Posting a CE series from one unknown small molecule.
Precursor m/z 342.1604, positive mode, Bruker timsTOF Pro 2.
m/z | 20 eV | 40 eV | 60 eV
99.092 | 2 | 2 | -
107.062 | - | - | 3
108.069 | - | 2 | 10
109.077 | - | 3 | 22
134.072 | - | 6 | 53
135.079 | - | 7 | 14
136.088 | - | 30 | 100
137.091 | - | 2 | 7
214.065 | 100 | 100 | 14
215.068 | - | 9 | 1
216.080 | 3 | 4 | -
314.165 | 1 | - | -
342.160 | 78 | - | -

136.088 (C7H10N3+) becomes the base peak at high energy, while 214.065 (C8H12N3O2S+) holds that role at low energy.
Adduct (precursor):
[M+H]+
Which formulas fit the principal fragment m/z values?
214.065 C8H12N3O2S+, 136.088 C7H10N3+, 134.072 C7H8N3+, 109.077 C6H9N2+
Which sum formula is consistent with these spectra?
C14H23N5O3S
SMILES:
CN1CCN(C(=O)C2c3cnn(C)c3CCN2S(C)(=O)=O)CC1
